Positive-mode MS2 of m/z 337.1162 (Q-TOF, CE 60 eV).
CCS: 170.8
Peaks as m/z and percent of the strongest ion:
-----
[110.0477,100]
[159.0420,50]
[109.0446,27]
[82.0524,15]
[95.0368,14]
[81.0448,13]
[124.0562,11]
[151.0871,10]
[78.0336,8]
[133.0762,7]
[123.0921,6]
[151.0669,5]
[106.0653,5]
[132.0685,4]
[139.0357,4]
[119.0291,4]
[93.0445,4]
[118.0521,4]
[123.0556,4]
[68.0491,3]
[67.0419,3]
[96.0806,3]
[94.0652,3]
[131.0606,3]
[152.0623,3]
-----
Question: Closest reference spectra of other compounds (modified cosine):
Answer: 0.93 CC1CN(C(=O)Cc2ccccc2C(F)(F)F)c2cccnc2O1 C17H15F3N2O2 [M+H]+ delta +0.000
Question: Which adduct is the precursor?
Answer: [M+H]+
Question: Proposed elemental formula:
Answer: C17H15F3N2O2
Question: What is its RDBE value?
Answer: 10
Question: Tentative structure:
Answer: CC1CN(C(=O)Cc2cccc(C(F)(F)F)c2)c2cccnc2O1
